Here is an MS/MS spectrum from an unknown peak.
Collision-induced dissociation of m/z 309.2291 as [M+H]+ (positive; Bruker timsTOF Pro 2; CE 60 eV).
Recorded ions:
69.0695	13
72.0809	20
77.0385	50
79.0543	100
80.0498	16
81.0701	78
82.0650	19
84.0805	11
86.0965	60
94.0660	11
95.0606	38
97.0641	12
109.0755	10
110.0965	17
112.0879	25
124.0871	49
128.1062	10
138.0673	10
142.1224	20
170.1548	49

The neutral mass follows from [M+H]+ as 309.2291 - 1.0073 = 308.2218 Da.
Exam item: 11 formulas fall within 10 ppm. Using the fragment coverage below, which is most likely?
C13H29FN4O3 -1.8 ppm, 54%
C16H28N4O2 +1.9 ppm, 100%
C9H25FN10O +6.9 ppm, 64%
Result: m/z 170.1548 explained (C10H20NO+, C16H28N4O2); not explained (C9H25FN10O).
Result: C16H28N4O2 explains the most MS/MS signal at +1.9 ppm, RDBE 5.
Proposed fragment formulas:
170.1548 C10H20NO+, loss of C6H9N3O
124.0871 C6H10N3+, loss of C10H19NO2
112.0879 C5H10N3+, loss of C11H19NO2
95.0606 C5H7N2+, loss of C11H22N2O2
86.0965 C5H12N+, loss of C11H17N3O2
81.0701 C6H9+, loss of C10H20N4O2
79.0543 C6H7+, loss of C10H22N4O2
These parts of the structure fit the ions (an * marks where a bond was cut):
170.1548 *CN(CCC)CC1CCCCO1
112.0879 *Nc1c(C)n[nH]c1C
95.0606 *c1c(C)n[nH]c1C
86.0965 *CN(C*)CCC
The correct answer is N-(3,5-dimethyl-1H-pyrazol-4-yl)-2-{[(oxan-2-yl)methyl](propyl)amino}acetamide, C16H28N4O2, SMILES c1(C)n[nH]c(C)c1NC(=O)CN(CCC)CC1CCCCO1.
